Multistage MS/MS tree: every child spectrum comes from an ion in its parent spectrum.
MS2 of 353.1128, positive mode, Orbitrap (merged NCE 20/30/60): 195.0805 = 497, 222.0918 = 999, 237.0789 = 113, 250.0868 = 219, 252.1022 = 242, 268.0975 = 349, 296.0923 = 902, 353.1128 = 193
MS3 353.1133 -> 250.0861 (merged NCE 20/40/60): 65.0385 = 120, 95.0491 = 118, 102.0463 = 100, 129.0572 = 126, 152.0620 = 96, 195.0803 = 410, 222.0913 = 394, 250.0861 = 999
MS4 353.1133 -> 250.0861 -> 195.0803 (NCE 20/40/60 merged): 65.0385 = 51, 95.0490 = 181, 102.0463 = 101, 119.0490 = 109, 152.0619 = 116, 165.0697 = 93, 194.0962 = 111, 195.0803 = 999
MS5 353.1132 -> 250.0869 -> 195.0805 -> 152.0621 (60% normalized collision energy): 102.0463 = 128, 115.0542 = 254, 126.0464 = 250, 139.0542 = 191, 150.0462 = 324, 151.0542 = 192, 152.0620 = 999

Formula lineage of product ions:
C19H17N2O5+ -(C3H5NO3)-> C16H12NO2+ -(C2HNO)-> C14H11O+ -(C2H3O)-> C12H8+
So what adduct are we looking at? [M+H]+
Write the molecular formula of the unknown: C19H16N2O5
Q: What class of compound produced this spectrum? Organic acids and derivatives > Carboxylic acids and derivatives > Amino acids, peptides, and analogues
Which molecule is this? Roxadustat
What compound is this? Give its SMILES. Cc1nc(C(=O)NCC(=O)O)c(O)c2ccc(Oc3ccccc3)cc12
